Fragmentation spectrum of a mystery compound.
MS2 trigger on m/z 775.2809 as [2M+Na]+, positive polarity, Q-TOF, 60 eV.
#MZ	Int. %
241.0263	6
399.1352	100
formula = C19H24N2O4S
smiles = Cc1cccc(C2(NC(=O)c3coc(S(=O)(=O)N(C)C)c3)CCCC2)c1
